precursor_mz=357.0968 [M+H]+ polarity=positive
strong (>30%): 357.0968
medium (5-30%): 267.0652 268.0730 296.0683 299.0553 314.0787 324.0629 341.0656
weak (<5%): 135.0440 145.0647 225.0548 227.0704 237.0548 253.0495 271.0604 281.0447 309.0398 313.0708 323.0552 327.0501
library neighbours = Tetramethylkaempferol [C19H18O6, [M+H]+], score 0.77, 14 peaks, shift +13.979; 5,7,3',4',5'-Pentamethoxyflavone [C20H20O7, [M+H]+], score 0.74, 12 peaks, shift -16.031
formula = C19H16O7
precursor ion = C19H17O7+
fragments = 341.0656 C18H13O7+, 314.0787 C17H14O6+, 299.0553 C16H11O6+, 296.0683 C17H12O5+, 268.0730 C16H12O4+
rdbe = 12
class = Flavonoids / O-methylated flavonoids
smiles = COc1ccc(-c2oc3cc4c(c(OC)c3c(=O)c2OC)OCO4)cc1
instrument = Orbitrap ID-X
collision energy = merged NCE 20/45/60
